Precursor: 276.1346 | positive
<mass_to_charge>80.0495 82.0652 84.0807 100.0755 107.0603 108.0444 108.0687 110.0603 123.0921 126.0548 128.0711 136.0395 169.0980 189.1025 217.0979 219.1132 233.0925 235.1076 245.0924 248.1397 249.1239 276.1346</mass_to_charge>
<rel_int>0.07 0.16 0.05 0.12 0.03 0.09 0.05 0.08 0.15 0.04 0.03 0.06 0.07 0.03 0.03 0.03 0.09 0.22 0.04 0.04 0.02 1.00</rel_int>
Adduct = [M+H-CH3OH]+
Candidate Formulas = C15H21N3O4 (+1.1 ppm), C13H23F2N3OS (+1.8 ppm), C12H22FN3O5 (-2.6 ppm), C13H18FN7O (-7.0 ppm), C15H21F4NO (-7.8 ppm); 22 CHNOPSFCl formulas within 10 ppm
Formula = C15H21N3O4
Smiles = CNC(=O)C1(COC)CCCN1C(=O)c1cc(C2CC2)no1
Instrument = Bruker timsTOF Pro 2
Collision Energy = stepped 20/40/60 eV
Ccs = 164.2
